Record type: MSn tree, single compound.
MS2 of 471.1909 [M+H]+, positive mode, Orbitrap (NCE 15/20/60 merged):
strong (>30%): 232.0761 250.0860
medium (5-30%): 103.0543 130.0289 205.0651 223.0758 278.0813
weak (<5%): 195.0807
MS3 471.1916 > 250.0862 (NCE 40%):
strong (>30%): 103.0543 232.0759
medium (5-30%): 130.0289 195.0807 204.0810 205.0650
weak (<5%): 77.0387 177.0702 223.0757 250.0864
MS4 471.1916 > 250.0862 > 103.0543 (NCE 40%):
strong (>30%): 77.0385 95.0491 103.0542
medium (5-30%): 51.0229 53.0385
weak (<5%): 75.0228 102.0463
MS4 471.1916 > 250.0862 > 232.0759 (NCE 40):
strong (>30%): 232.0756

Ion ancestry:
C28H27N2O5+ -(C12H15NO3)-> C16H12NO2+ -(C8H5NO2)-> C8H7+
C28H27N2O5+ -(C12H15NO3)-> C16H12NO2+ -(H2O)-> C16H10NO+
formula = C28H26N2O5
smiles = O=C(OCCCC)c1ccc(NC(=O)C(Cc2ccccc2)N2C(=O)c3ccccc3C2=O)cc1
